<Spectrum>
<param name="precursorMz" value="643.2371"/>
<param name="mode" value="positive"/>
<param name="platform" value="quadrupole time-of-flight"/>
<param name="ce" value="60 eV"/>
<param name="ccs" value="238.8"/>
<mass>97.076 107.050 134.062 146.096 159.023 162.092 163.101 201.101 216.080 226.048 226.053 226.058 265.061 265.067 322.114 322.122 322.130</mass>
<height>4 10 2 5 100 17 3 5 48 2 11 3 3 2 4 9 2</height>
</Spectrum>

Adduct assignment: [2M+H]+. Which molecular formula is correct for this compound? C15H19N3O3S. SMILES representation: Cc1c(S(=O)(=O)N2Cc3ccccc3OC(C)C2)cnn1C.
